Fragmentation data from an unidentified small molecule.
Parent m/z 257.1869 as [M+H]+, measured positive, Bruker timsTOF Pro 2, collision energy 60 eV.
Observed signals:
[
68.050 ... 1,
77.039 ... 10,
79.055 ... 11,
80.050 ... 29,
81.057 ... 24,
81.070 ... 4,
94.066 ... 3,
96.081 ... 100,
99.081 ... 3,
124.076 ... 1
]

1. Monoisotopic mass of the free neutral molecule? 256.1787
2. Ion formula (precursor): C13H25N2O3+
3. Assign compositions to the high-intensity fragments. 99.081 C6H11O+; 96.081 C6H10N+; 94.066 C6H8N+; 81.070 C6H9+; 81.057 C5H7N+; 80.050 C5H6N+; 79.055 C6H7+; 77.039 C6H5+
4. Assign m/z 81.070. C6H9+
5. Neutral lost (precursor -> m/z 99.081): C7H14N2O2
6. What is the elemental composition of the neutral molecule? C13H24N2O3
7. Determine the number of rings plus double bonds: 3
8. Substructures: amide; alcohol; secondary amine; piperidine
9. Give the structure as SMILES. C1(CNC(=O)CC2(O)CCCNC2)CCOCC1
